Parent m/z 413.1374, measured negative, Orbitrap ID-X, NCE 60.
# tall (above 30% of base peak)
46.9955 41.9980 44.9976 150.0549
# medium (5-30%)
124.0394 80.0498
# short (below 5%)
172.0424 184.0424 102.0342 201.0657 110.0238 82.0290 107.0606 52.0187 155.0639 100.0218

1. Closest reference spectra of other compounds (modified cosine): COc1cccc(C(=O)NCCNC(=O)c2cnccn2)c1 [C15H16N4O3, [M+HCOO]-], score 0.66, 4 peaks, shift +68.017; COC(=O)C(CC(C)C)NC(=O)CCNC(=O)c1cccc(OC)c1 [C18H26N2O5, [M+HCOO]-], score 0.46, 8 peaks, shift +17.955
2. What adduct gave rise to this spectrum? [M+HCOO]-
3. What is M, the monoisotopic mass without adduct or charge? 368.1406
4. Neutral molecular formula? C17H24N2O5S
5. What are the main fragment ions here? 46.9955 CH3S-, 44.9976 CHO2-, 41.9980 CNO-
6. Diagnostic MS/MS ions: 41.9980 = cyanate
7. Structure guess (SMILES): COC(=O)C(CCSC)NC(=O)CCNC(=O)c1cccc(OC)c1
